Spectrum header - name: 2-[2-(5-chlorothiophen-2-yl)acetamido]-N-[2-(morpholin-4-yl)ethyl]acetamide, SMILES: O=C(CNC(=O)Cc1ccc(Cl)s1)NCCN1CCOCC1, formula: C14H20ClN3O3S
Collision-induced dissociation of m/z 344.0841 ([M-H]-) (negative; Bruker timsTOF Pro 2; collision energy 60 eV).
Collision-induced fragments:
BEGIN PEAKS
94.996 -- 507
97.013 -- 298
108.045 -- 999
118.029 -- 641
123.015 -- 347
124.022 -- 508
149.035 -- 270
150.002 -- 826
END PEAKS
